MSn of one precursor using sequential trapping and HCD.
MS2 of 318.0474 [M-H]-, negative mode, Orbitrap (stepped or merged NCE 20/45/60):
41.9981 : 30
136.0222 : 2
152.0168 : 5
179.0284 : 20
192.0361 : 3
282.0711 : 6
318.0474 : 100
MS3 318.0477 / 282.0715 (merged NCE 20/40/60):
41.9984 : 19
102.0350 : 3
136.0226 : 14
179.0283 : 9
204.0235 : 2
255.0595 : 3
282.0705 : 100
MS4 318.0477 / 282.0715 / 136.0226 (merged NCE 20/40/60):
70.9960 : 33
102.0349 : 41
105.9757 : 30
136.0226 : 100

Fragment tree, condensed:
C15H13ClN3OS-, minus ClH gives C15H12N3OS-
What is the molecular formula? C15H14ClN3OS
Inferred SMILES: Cc1sc2nc(CNc3ccccc3Cl)[nH]c(=O)c2c1C
